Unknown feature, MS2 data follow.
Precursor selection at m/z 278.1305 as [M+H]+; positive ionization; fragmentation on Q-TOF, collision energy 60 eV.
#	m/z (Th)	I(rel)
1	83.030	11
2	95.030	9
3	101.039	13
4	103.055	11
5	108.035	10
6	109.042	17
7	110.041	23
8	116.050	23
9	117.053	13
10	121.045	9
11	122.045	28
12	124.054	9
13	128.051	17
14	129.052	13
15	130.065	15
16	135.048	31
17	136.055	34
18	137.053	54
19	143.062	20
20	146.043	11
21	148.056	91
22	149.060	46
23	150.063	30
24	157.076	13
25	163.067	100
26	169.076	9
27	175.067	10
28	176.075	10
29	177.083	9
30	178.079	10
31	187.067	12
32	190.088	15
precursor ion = C14H17FN3O2+
fragments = 187.067 C11H8FN2+; 157.076 C10H9N2+; 149.060 C9H9O2+; 148.056 C9H7FN+; 136.055 C8H7FN+; 135.048 C8H6FN+; 130.065 C9H8N+; 110.041 C6H5FN+
formula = C14H16FN3O2
rdbe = 8
groups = ester, methoxy, aniline nitrogen, benzene ring, pyrazole, aryl fluoride
smiles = COC(=O)CNc1ccc(-n2nc(C)cc2C)c(F)c1
